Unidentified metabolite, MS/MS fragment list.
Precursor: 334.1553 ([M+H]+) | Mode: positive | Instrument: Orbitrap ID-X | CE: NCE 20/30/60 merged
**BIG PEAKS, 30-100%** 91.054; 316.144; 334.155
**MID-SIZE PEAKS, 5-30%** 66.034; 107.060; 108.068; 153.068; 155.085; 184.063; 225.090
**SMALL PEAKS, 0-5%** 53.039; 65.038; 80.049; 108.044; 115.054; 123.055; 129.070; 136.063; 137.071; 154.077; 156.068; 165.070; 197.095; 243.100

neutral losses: H2O (water) to 316.144
diagnostic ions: 91.054 = benzyl/tropylium
formula: C20H19N3O2
smiles: Cc1ncnc(C(=O)Nc2ccc(OCc3ccccc3)cc2)c1C
